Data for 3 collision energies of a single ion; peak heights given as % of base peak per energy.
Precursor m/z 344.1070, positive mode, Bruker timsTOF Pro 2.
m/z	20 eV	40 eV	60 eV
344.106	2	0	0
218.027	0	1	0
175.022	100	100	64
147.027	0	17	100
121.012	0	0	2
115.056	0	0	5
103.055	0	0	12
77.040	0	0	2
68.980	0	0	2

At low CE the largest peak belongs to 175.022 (C10H7OS+); by high CE, 147.027 (C9H7S+) is largest.
ADDUCT	[M+H]+
FRAGMENTS	175.022 C10H7OS+, 147.027 C9H7S+
FORMULA	C17H17N3O3S
SMILES	Cc1nnc(C2COCCN2C(=O)c2sc3ccccc3c2C)o1
NAME	3-(5-methyl-1,3,4-oxadiazol-2-yl)-4-(3-methyl-1-benzothiophene-2-carbonyl)morpholine
